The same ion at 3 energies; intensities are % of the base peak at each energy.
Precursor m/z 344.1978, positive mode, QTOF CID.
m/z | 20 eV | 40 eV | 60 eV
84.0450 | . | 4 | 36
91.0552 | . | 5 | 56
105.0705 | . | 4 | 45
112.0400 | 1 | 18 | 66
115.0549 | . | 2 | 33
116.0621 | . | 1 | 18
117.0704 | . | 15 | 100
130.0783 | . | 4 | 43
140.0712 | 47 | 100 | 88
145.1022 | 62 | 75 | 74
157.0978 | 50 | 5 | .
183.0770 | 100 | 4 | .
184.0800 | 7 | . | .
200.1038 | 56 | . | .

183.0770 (C8H11N2O3+) dominates at low energy and 117.0704 (C9H9+) at high energy.
Q: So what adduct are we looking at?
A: [M+H]+
Q: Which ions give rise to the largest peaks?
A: 200.1038 C8H14N3O3+, 183.0770 C8H11N2O3+, 157.0978 C7H13N2O2+, 145.1022 C11H13+, 140.0712 C7H10NO2+, 130.0783 C10H10+, 117.0704 C9H9+, 116.0621 C9H8+
Q: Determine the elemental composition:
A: C19H25N3O3
Q: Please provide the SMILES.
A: c1ccc2c(c1)C(NC(=O)NCCCN1C(=O)CCC1=O)CCCC2
